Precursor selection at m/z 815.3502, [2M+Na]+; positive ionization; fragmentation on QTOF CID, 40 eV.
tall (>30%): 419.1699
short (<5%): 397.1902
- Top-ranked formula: C21H24N4O4
